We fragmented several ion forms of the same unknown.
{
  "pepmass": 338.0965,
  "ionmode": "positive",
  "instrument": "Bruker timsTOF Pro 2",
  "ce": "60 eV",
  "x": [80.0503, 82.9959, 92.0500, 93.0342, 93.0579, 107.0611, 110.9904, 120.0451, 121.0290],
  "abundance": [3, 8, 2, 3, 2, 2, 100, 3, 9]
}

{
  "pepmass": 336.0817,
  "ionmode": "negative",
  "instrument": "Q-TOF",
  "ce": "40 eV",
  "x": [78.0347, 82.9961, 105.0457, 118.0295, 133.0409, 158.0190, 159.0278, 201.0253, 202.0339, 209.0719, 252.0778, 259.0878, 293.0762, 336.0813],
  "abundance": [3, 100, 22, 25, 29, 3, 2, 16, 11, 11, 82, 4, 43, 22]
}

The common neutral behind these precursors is 337.0892 from 338.0965 as [M+H]+; 337.0890 from 336.0817 as [M-H]-.
Question: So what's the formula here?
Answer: C18H15N3O2S
Question: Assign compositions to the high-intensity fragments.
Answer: from the [M+H]+ precursor, 120.0451 C7H6NO+, 110.9904 C5H3OS+, 82.9959 C4H3S+, 80.0503 C5H6N+
Question: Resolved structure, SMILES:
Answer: O=C(NCc1ccncc1)c1ccc(NC(=O)c2ccsc2)cc1
